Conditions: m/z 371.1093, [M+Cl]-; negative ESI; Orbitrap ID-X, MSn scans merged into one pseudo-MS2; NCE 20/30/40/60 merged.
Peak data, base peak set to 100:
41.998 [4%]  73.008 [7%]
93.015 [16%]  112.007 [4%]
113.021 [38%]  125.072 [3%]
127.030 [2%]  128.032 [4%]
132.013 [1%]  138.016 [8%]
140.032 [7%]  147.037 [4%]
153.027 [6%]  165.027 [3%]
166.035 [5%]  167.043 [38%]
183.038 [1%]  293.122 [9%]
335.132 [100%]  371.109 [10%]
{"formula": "C16H18F2N4O2", "smiles": "CC(=O)N1CCC(NC(=O)Cn2cnc3cc(F)c(F)cc32)CC1"}
